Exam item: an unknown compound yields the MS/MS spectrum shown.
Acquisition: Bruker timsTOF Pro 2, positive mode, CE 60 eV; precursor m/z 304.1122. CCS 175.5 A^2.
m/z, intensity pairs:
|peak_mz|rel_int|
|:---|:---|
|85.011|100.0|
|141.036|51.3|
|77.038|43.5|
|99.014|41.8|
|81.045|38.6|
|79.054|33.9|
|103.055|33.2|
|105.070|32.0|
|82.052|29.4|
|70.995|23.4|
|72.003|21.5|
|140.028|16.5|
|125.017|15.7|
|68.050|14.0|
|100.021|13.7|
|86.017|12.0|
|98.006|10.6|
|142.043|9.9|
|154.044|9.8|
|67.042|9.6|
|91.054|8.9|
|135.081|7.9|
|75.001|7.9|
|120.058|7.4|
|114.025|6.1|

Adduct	[M+H]+
Formula	C15H17N3O2S
Smiles	CCc1ccccc1OCC(=O)Nc1nnc(C2CC2)s1
Name	N-(5-cyclopropyl-1,3,4-thiadiazol-2-yl)-2-(2-ethylphenoxy)acetamide
